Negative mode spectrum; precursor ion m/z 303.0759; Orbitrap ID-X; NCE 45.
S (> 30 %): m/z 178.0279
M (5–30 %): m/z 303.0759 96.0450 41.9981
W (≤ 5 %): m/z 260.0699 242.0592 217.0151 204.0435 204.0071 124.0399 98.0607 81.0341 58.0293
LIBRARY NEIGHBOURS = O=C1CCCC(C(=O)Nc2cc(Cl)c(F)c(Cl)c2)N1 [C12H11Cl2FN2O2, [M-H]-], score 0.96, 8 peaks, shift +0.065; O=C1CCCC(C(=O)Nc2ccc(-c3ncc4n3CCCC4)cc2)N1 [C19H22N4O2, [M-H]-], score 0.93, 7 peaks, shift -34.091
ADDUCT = [M-H]-
FORMULA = C13H12F4N2O2
FRAGMENTS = 178.0279 C7H4F4N-, 124.0399 C6H6NO2-, 96.0450 C5H6NO-, 41.9981 CNO-
RDBE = 7
GROUPS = amide; lactam; benzene ring; trifluoromethyl; aryl fluoride
SMILES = O=C1CCCC(C(=O)Nc2ccc(F)c(C(F)(F)F)c2)N1
